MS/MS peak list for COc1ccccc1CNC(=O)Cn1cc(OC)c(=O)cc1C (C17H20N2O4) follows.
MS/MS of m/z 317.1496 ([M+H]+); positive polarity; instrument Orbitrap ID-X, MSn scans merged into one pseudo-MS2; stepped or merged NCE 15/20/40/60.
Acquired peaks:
42.0338:10[C2H4N+] 53.0385:24 65.0385:4[C5H5+] 67.0541:13[C5H7+] 94.0651:10[C6H8N+] 122.0600:25[C7H8NO+] 152.0705:100[C8H10NO2+] 180.0655:31[C9H10NO3+]
